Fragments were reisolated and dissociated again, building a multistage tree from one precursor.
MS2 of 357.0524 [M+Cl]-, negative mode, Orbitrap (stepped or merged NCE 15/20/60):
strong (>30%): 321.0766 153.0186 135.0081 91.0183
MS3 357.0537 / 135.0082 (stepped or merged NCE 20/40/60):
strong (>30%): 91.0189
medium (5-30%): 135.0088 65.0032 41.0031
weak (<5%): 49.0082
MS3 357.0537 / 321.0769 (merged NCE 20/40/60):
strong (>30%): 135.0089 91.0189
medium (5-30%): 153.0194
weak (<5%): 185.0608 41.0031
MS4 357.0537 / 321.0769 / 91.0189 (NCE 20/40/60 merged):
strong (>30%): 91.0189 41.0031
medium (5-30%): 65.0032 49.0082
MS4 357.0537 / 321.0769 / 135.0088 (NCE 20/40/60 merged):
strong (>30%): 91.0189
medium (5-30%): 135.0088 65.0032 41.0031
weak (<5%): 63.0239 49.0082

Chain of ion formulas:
C19H14ClO5-, minus C12H11ClO2 gives C7H3O3-
C19H14ClO5-, minus ClH gives C19H13O5-, minus C13H10O4 gives C6H3O-
C19H14ClO5-, minus ClH gives C19H13O5-, minus C12H10O2 gives C7H3O3-
Neutral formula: C19H14O5
Structure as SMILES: O=C(COC(=O)c1ccc(O)cc1O)c1ccc2ccccc2c1
